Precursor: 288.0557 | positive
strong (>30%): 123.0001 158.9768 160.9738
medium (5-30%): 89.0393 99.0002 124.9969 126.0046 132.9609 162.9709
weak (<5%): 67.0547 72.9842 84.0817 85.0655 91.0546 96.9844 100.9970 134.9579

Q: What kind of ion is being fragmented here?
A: [M+H]+
Q: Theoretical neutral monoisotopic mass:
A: 287.0480
Q: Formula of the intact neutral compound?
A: C13H15Cl2NO2
Q: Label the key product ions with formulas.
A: 158.9768 C7H5Cl2+, 123.0001 C7H4Cl+, 89.0393 C7H5+, 85.0655 C5H9O+, 67.0547 C5H7+
Q: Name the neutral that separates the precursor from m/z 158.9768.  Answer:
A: C6H11NO2
Q: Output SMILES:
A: C1CCC(CNC(=O)Cc2c(Cl)cccc2Cl)O1
Q: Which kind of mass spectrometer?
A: Bruker timsTOF Pro 2
Q: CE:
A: 60 eV
Q: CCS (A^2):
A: 159.3
